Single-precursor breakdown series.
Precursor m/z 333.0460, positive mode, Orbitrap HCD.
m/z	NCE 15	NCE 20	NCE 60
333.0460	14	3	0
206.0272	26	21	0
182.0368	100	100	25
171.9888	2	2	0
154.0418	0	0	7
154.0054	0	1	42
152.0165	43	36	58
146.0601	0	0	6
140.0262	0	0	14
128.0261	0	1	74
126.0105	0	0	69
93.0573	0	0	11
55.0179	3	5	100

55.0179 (C3H3O+) becomes the base peak at high energy, while 182.0368 (C9H9ClNO+) holds that role at low energy.
{"adduct": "[M+H]+", "fragments": "206.0272 C10H8NO2S+, 182.0368 C9H9ClNO+, 154.0054 C7H5ClNO+, 152.0165 C7H6NOS+, 140.0262 C7H7ClN+, 128.0261 C6H7ClN+, 126.0105 C6H5ClN+, 93.0573 C6H7N+", "formula": "C16H13ClN2O2S", "smiles": "O=C(CCSc1nc2ccccc2o1)Nc1ccccc1Cl"}
